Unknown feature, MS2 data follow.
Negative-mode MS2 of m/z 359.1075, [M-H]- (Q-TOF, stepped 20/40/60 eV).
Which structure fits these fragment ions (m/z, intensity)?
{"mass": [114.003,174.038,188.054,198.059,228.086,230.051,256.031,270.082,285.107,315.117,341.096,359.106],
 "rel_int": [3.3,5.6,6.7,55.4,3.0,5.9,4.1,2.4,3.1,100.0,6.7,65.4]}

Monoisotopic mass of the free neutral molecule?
360.1144
Precursor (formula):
C18H19N2O4S-
What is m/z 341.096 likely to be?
C18H17N2O3S-
Formula:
C18H20N2O4S
Annotation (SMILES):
C1CC(N(CC(=O)O)C(=O)c2csc(-c3ccc(C)cc3)n2)CCO1
